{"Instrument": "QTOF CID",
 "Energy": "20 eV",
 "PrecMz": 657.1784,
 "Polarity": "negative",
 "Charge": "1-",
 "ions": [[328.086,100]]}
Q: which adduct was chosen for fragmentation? [2M-H]-. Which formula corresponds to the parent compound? C14H19NO6S. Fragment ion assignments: 328.086 C14H18NO6S-.
